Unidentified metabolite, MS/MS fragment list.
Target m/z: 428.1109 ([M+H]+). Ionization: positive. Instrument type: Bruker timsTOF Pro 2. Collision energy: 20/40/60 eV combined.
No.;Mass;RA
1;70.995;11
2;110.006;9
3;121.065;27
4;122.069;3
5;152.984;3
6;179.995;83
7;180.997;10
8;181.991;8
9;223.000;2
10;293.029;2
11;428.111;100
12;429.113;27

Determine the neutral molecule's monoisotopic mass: 427.1024
Give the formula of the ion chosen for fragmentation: C21H22N3O3S2+
Peak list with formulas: 179.995 C8H6NS2+; 121.065 C8H9O+
Interpret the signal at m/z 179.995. C8H6NS2+
Assign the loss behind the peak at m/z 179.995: C13H16N2O3
Any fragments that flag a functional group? 121.065 = methoxybenzyl
Formula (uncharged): C21H21N3O3S2
RDBE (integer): 13
Structural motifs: imide; methoxy; urea; benzene ring; thiophene; thiazole
What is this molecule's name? 5-[2-(4-methoxyphenyl)ethyl]-5-methyl-3-{[2-(thiophen-3-yl)-1,3-thiazol-4-yl]methyl}imidazolidine-2,4-dione
SMILES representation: COc1ccc(CCC2(C)NC(=O)N(Cc3csc(-c4ccsc4)n3)C2=O)cc1
